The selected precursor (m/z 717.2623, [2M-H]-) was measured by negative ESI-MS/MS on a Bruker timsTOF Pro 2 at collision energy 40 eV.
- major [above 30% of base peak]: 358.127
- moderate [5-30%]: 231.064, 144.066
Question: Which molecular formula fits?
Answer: C17H20F3NO4
Question: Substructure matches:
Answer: carboxylic acid, amide, benzene ring, morpholine, trifluoromethyl
Question: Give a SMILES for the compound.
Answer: CC(CC(=O)N1CCOC(CC(=O)O)C1)c1ccccc1C(F)(F)F
